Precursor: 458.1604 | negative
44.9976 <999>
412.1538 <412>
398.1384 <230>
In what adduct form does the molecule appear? [M+HCOO]-. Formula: C18H27N3O6S. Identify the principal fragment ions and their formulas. 412.1538 C18H26N3O6S-; 398.1384 C17H24N3O6S-. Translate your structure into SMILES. COc1ccc(S(=O)(=O)N2CCOCC2)cc1C(=O)NCCN1CCOCC1. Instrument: Orbitrap ID-X. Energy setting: 15% (normalized).
